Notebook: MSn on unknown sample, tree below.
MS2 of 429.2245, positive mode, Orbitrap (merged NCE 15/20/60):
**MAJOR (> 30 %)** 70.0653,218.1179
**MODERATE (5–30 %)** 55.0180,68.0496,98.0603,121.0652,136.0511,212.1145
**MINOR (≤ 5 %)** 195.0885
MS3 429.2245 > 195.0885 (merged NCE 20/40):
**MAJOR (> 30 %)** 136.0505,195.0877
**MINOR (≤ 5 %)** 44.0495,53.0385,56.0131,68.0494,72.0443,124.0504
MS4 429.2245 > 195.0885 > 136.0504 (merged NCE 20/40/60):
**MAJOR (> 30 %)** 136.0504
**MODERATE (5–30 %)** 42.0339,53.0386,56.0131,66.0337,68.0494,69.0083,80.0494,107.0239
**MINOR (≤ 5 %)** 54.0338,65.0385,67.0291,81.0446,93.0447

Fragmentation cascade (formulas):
C21H29N6O4+ -(C13H18N2O2)-> C8H11N4O2+ -(C2H5NO)-> C6H6N3O+
Q: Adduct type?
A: [M+H]+
Q: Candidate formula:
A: C21H28N6O4
Q: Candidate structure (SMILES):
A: c1c(NC(=O)NC(C)c2ccc(OCC(=O)NC3CC3)cc2)nn(CC(=O)NC)c1C
